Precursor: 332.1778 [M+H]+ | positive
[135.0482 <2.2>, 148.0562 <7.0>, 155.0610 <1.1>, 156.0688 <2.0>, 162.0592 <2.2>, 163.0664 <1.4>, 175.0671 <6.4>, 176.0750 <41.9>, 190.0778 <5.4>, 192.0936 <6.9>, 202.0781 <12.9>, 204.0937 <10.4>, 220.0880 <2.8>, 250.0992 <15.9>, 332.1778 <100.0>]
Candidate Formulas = C18H22FN3O2 (+2.8 ppm), C15H26FN3O2S (-7.4 ppm), C11H19F2N9O (+7.4 ppm), C11H27FN3O5P (+9.9 ppm); 37 CHNOPSFCl formulas within 10 ppm
Formula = C18H22FN3O2
Smiles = O=C(COC1CCCCC1)NCc1ccc(-n2ccnc2)c(F)c1
Instrument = Bruker timsTOF Pro 2
Collision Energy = 20/40/60 eV combined
Ccs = 195.9
